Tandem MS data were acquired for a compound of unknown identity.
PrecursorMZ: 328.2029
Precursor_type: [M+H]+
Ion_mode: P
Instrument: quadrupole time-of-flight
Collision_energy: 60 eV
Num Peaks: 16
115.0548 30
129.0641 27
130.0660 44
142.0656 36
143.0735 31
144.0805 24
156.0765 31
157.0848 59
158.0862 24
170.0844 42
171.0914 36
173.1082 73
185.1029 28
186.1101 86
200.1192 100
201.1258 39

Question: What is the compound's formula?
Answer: C19H25N3O2
Question: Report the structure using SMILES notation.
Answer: CN(C)c1cc(CNC(=O)CC2CCOCC2)c2ccccc2n1
